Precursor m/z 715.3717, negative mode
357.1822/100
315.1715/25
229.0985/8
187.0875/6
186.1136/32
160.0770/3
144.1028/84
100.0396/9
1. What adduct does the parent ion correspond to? [2M-H]-
2. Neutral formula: C20H26N2O4
3. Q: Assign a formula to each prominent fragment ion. 357.1822 C20H25N2O4-; 315.1715 C18H23N2O3-; 186.1136 C9H16NO3-; 144.1028 C7H14NO2-; 100.0396 C4H6NO2-
4. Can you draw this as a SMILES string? C(CNC(=O)CC1c2ccccc2C=CN1C(C)=O)(CC(C)C)C(=O)O
5. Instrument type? Bruker timsTOF Pro 2
6. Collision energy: 60 eV
7. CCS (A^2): 263.6
